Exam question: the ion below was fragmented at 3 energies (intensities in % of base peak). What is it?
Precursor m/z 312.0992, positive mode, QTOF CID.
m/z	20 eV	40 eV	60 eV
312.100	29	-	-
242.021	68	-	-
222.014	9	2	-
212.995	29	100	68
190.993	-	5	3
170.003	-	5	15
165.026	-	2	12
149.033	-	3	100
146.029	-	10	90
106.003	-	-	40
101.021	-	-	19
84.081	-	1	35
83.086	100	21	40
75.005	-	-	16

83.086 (C6H11+) is most intense at low collision energy but is overtaken by 149.033 (C5H4F3N2+) at high collision energy.
{"adduct": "[M+H]+", "fragments": "242.021 C6H7F3N3O2S+, 212.995 C5H4F3N2O2S+, 149.033 C5H4F3N2+, 84.081 C5H10N+, 83.086 C6H11+", "formula": "C11H16F3N3O2S", "smiles": "C1CCN(S(=O)(=O)c2cn(C)nc2C(F)(F)F)C1(C)C"}
